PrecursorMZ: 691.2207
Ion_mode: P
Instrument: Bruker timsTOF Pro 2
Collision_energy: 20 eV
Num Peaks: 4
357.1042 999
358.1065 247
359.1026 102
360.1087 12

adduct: [2M+Na]+
formula: C17H19FN2O2S
fragments: 357.1042 C17H19FN2NaO2S+
